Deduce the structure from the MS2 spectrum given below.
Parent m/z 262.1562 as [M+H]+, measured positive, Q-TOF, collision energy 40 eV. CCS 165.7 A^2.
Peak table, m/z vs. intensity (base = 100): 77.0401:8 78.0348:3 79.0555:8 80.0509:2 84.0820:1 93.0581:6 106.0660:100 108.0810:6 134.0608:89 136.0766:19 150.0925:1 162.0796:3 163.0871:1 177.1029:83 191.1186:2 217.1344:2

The [M+H]+ assignment implies a neutral mass of 262.1562 - 1.0073 = 261.1489 Da.
9 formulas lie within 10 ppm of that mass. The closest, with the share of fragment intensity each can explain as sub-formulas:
C7H19N9S +2.0 ppm, 35%
C14H19N3O2 +4.6 ppm, 94%
C9H20ClN7 +7.9 ppm, 63%
C9H17F2N7 -9.3 ppm, 35%
The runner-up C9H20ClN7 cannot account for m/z 217.1344, which C14H19N3O2 explains as C13H17N2O+.
Assigned: C14H19N3O2; ppm error +4.6; rings + double bonds 7.
Peak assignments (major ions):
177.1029 C10H13N2O+, loss of C4H7NO
136.0766 C8H10NO+, loss of C6H10N2O
134.0608 C8H8NO+, loss of C6H12N2O
108.0810 C7H10N+, loss of C7H10N2O2
106.0660 C7H8N+, loss of C7H12N2O2
93.0581 C6H7N+, loss of C8H13N2O2
77.0401 C6H5+, loss of C8H15N3O2
The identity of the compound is CCc1cncc(C(=O)N2CCNC(=O)C2CC)c1, formula C14H19N3O2.
